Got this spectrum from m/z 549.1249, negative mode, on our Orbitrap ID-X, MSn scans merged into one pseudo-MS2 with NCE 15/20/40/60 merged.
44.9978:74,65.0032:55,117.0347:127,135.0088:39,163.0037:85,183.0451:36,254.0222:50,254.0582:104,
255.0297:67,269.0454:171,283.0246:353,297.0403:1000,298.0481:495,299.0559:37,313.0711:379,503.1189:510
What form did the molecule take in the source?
[M+HCOO]-
Formulas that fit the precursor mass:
C24H24O12 (-0.2 ppm), C25H19F2N6O2P (-1.6 ppm), C21H30ClF4O3PS (-2.2 ppm), C25H25FO8S (+2.5 ppm); 264 CHNOPSFCl formulas within 5 ppm
Empirical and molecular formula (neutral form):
C24H24O12
What's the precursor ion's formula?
C25H25O14-
2D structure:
COC(=O)C1OC(Oc2cc3oc(-c4ccc(OC)cc4)cc(=O)c3c(O)c2OC)C(O)C(O)C1O
Name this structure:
Comanthosid A
